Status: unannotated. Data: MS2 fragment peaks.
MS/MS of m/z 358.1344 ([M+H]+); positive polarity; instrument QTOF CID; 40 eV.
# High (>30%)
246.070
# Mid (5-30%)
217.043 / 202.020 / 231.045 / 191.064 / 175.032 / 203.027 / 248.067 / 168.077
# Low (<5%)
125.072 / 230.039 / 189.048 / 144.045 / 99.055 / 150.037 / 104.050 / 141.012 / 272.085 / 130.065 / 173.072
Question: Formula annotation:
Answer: C17H19N5O2S
Question: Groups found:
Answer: amide; urea; thioether; benzene ring; imidazole
Question: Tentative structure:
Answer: CSc1ncc(C(=O)N2CC(N3CCNC3=O)C2)n1-c1ccccc1
Question: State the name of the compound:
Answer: 1-{1-[2-(methylsulfanyl)-1-phenyl-1H-imidazole-5-carbonyl]azetidin-3-yl}imidazolidin-2-one
